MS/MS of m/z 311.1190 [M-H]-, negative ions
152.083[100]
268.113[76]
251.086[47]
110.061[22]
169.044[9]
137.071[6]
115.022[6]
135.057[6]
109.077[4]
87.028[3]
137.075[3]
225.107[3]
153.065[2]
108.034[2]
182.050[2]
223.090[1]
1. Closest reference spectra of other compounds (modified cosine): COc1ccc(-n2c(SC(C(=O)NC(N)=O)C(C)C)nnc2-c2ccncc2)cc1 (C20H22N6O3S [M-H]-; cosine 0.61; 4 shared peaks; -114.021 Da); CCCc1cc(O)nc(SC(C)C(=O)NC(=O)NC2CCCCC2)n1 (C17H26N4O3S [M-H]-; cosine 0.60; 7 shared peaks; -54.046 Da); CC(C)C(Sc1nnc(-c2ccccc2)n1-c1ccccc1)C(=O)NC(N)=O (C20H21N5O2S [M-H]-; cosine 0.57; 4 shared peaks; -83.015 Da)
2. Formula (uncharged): C13H20N4O3S
3. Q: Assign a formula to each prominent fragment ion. 268.113 C12H18N3O2S-, 251.086 C12H15N2O2S-, 110.061 C6H8NO-
4. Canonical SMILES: CCCc1cc(O)nc(SC(C(=O)NC(N)=O)C(C)C)n1
5. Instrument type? Bruker timsTOF Pro 2
6. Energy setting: 20/40/60 eV combined
7. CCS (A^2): 175.2
